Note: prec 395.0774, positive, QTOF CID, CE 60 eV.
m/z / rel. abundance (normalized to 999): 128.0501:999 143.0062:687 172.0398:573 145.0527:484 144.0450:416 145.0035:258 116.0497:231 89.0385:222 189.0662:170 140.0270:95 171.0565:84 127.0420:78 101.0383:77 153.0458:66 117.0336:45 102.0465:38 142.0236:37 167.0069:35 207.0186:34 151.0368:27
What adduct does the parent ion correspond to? [M+H]+
Mass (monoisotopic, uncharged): 394.0696
Give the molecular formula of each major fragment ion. 172.0398 C10H6NO2+; 116.0497 C8H6N+; 89.0385 C7H5+
m/z 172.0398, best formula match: C10H6NO2+
Assign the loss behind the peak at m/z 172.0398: C9H9ClF3N
Elemental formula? C19H14ClF3N2O2
Write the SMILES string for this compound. O=C(NC(CC(F)(F)F)c1ccc(Cl)cc1)c1c[nH]c(=O)c2ccccc12
Compound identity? N-[1-(4-chlorophenyl)-3,3,3-trifluoropropyl]-1-oxo-1,2-dihydroisoquinoline-4-carboxamide
